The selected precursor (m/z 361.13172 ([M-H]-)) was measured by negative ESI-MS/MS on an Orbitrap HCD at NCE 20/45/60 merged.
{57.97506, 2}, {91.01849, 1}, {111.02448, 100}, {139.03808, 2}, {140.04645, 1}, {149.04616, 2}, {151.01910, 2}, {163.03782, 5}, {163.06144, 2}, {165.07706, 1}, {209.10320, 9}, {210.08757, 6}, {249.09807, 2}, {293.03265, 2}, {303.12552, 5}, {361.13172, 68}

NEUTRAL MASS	362.1390
FORMULA	C17H19FN4O4
RDBE	10
SMILES	Cn1ncc(NC(=O)COc2ccc(F)cc2)c(N2CCOCC2)c1=O
